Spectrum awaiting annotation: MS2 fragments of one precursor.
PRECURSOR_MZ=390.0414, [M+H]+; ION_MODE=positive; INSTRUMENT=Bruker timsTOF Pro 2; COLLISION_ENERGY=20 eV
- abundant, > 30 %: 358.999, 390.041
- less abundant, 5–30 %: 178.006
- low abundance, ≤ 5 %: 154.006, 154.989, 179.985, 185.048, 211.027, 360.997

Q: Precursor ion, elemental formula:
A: C18H14Cl2N3O3+
Q: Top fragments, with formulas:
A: 358.999 C17H9Cl2N2O3+, 185.048 C8H10ClN2O+, 178.006 C9H5ClNO+
Q: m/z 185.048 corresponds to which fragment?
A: C8H10ClN2O+
Q: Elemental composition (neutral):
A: C18H13Cl2N3O3
Q: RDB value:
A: 13
Q: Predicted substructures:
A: amide; benzene ring; aryl chloride
Q: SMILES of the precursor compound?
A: CNC(=O)c1ccc(NC(=O)c2cc(-c3cccc(Cl)c3)no2)cc1Cl
